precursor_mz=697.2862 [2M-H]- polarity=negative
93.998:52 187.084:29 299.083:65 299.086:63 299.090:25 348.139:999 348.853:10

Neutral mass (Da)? 349.1460
Formula: C17H23N3O3S
Exercise: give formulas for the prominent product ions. 348.139 C17H22N3O3S-; 93.998 CH4NO2S-
Top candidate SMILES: C1(S(=O)(=O)NC)CCN(C(=O)c2cc3c(C)cc(C)cc3[nH]2)CC1
MS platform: Bruker timsTOF Pro 2
CE: 40 eV
CCS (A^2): 250.8
